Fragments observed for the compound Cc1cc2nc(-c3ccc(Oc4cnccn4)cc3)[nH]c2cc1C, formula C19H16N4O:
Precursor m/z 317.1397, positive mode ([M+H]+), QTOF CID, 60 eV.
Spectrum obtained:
77.039	485	C6H5+
91.055	453
93.071	273
120.081	416
205.077	272	C14H9N2+
206.084	230	C14H10N2+
207.092	436	C14H11N2+
209.108	235	C14H13N2+
219.092	221	C15H11N2+
220.099	227	C15H12N2+
221.108	672	C15H13N2+
222.115	454	C15H14N2+
232.088	274
246.103	552
247.110	433
273.114	999	C17H13N4+
